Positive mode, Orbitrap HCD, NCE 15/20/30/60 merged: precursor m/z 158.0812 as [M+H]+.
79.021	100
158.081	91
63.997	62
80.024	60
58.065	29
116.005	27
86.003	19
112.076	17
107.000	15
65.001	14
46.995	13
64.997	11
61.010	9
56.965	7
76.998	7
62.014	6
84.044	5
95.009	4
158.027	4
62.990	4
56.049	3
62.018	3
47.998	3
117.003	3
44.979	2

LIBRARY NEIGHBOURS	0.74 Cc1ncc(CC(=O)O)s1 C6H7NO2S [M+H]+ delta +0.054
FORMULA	C7H11NO3
FRAGMENTS	112.076 C6H10NO+; 84.044 C4H6NO+; 58.065 C3H8N+; 56.049 C3H6N+
SMILES	CCN1CC(C(=O)O)CC1=O
